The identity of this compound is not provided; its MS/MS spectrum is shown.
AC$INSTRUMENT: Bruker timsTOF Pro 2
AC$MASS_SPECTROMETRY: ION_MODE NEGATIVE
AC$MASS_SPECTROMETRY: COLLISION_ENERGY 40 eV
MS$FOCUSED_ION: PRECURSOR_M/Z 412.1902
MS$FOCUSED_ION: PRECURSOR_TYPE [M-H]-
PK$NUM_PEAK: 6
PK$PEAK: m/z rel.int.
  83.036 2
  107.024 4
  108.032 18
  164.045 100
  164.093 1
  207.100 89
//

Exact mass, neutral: 413.1976. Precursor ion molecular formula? C20H23FN7O2-. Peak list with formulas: 207.100 C8H11N6O-, 164.045 C7H6N3O2-, 108.032 C3H2N5-. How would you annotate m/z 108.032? C3H2N5-. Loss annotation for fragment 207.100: C12H12FNO. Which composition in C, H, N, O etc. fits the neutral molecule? C20H24FN7O2. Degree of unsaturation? 12. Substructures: urea, benzene ring, aryl fluoride. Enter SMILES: CC(C)C(NC(=O)NC1CCC(c2ccc(F)cc2)C1)c1nc(-c2nnc[nH]2)no1.
